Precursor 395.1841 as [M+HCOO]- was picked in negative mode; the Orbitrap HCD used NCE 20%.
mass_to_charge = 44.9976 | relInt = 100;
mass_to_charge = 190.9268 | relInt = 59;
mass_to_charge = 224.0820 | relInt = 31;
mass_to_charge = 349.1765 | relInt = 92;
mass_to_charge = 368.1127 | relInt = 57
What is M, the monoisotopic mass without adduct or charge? 350.1855
Which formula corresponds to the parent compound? C19H22N6O
